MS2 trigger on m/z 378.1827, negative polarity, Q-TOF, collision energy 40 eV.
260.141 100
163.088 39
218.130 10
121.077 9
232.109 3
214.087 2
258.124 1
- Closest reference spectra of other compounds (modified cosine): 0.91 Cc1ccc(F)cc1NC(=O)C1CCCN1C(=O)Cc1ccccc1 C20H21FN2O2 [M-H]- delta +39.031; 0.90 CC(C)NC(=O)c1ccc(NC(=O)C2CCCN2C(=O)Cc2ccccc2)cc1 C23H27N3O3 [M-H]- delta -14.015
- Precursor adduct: [M-H]-
- Determine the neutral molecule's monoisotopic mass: 379.1896
- Neutral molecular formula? C22H25N3O3
- Translate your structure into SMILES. CC(=O)N(C)c1cccc(NC(=O)C2CCCN2C(=O)Cc2ccccc2)c1
